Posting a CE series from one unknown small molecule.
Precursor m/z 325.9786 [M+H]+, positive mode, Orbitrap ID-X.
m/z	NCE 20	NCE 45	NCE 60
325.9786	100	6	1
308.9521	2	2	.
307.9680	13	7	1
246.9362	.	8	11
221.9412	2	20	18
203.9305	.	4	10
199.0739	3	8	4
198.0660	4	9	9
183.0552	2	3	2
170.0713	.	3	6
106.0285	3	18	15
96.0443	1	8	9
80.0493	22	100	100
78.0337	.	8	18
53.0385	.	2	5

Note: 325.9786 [C11H9IN3O+] is the top peak at low CE, replaced by 80.0493 [C5H6N+] once the energy is high.
Formula	C11H8IN3O
Smiles	O=C(Nc1ccc(I)cn1)c1cccnc1
Name	N-(5-iodopyridin-2-yl)pyridine-3-carboxamide
